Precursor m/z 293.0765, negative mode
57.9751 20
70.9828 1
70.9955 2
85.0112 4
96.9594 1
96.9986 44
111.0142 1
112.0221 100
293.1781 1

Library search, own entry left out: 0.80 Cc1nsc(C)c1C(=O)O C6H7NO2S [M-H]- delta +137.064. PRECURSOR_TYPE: [M-H]-. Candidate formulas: C14H15FN2O2S (-0.2 ppm), C12H17F2O4P (+1.8 ppm), C11H19ClF4S (+1.9 ppm), C11H13F3N2O4 (+3.5 ppm), C9H10N8O4 (+4.3 ppm); 26 CHNOPSFCl formulas within 5 ppm. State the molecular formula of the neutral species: C14H15FN2O2S. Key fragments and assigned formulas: 112.0221 C5H6NS-, 96.9986 C4H3NS-. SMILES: Cc1ncc(CN(C)C(C(=O)O)c2ccccc2F)s1. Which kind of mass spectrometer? Orbitrap ID-X. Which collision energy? NCE 15/20/60 merged.
